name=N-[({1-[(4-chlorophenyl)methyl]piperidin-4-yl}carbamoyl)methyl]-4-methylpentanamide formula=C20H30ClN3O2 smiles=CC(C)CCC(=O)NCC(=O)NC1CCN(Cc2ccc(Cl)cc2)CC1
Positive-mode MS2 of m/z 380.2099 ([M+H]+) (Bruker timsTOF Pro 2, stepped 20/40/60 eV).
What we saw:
89.039:3 <C7H5+>
125.016:80 <C7H6Cl+>
208.090:18 <C12H15ClN+>
225.116:5 <C12H18ClN2+>
282.138:16 <C14H21ClN3O+>
380.211:100 <C20H31ClN3O2+>
Collision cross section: 197.3
